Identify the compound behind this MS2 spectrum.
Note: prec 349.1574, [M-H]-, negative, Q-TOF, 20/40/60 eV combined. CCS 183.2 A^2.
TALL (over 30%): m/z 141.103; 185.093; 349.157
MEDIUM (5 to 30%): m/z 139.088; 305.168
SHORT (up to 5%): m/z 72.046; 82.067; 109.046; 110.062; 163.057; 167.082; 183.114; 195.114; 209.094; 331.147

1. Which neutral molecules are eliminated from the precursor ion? CO2 (carbon dioxide) to 305.168
2. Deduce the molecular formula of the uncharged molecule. C18H23FN2O4
3. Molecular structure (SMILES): CNC(=O)C1CCC(C(=O)O)N(C(=O)CCCc2ccc(F)cc2)C1
